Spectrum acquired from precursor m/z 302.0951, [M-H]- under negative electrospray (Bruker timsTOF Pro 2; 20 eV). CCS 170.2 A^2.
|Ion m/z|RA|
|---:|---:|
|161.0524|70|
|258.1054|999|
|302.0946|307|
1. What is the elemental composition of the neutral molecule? C15H14FN3O3
2. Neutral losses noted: CO2 (carbon dioxide) to 258.1054
3. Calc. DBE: 10
4. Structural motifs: carboxylic acid, amide, benzene ring, pyrrolidine, pyrazole, aryl fluoride
5. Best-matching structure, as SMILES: O=C(O)C1CCCN1C(=O)c1cc(-c2ccc(F)cc2)[nH]n1
